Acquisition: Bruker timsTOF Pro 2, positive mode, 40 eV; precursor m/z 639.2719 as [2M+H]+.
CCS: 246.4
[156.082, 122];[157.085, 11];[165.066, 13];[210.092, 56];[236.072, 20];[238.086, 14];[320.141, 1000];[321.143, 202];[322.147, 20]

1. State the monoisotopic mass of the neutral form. 319.1321
2. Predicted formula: C19H17N3O2
3. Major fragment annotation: 320.141 C19H18N3O2+; 210.092 C14H12NO+; 156.082 C11H10N+
4. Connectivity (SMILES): O=C1CC(c2nc(C3CC3)no2)CN1c1cccc2ccccc12
